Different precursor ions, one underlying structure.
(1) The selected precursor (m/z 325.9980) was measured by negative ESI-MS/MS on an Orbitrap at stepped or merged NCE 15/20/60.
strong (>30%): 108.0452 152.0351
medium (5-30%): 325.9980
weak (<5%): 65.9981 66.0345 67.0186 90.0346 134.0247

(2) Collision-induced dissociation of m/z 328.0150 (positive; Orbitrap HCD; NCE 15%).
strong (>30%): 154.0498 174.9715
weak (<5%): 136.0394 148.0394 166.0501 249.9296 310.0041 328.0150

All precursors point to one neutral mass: 327.0053 from 325.9980 as [M-H]-, 327.0077 from 328.0150 as [M+H]+.
{"formula": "C14H11Cl2NO4", "fragments": "from the [M-H]- precursor, 152.0351 C7H6NO3-; 134.0247 C7H4NO2-; 108.0452 C6H6NO-", "smiles": "O=C(O)c1ccc(NCc2cc(Cl)cc(Cl)c2O)cc1O"}
